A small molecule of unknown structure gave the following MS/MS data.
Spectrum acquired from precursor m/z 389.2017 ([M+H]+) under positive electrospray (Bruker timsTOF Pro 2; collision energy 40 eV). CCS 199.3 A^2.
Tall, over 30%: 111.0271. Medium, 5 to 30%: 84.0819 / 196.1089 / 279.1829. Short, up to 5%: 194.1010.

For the [M+H]+ case the neutral comes to 389.2017 - 1.0073 = 388.1944 Da.
86 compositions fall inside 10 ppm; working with C20H28N4O2S (+2.9 ppm; RDBE 9).
Reading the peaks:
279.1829 C14H23N4O2+, loss of C6H6S
196.1089 C9H14N3O2+, loss of C11H15NS
111.0271 C6H7S+, loss of C14H22N4O2
84.0819 C5H10N+, loss of C15H19N3O2S; tetrahydropyridinium (piperidine type)
Annotation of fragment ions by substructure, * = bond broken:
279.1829 *N1CCCC(n2ncc(N3CCC(O)CC3)cc2=O)C1
196.1089 *n1ncc(N2CCC(O)CC2)cc1=O
111.0271 *Cc1ccc(C)s1
The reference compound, Cc1ccc(CN2CCCC(n3ncc(N4CCC(O)CC4)cc3=O)C2)s1, has the formula C20H28N4O2S.
